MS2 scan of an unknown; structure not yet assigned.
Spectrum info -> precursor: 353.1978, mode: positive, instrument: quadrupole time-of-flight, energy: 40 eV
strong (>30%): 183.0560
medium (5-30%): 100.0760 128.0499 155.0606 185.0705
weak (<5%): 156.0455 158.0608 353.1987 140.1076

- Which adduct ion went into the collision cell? [M+H]+
- Empirical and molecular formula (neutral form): C20H24N4O2
- Resolved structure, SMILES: c1ncc(C(=O)N2CCC(CN3CCOCC3)C2)c(-c2ccccc2)n1
